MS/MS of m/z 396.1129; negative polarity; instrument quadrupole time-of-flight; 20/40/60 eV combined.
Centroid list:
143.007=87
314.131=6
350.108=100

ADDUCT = [M+HCOO]-
CANDIDATE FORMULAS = C17H19ClFN3O2 (-0.8 ppm), C12H16F3N5O4 (-2.1 ppm), C14H20ClF2N3O3 (-4.1 ppm), C10H24ClFN3O5P (+5.9 ppm); 78 CHNOPSFCl formulas within 10 ppm
FORMULA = C17H19ClFN3O2
FRAGMENTS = 350.108 C17H18ClFN3O2-, 314.131 C17H17FN3O2-, 143.007 C7H5ClF-
NEUTRAL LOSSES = CH2O2 (formic acid from the adduct) to 350.108
RDBE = 9
SMILES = Cc1nn(C)cc1C1OCCC1NC(=O)Cc1ccc(F)cc1Cl
